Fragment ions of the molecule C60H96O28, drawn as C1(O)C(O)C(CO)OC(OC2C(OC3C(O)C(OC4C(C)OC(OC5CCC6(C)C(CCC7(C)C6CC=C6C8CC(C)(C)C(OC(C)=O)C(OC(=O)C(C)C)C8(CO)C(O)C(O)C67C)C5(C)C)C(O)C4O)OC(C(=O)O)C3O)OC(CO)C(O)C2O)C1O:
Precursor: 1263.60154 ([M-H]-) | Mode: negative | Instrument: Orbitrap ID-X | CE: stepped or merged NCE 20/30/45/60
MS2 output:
**strong [above 30% of base peak]** 71.01349 [C3H3O2-] / 73.02912 [C3H5O2-] / 85.02917 [C4H5O2-] / 87.04477 [C4H7O2-] / 89.02407 [C3H5O3-] / 101.02415 [C4H5O3-] / 108.02127 / 109.02909 / 113.02401 [C5H5O3-] / 115.03966 [C5H7O3-] / 143.03459 [C6H7O4-] / 161.02417
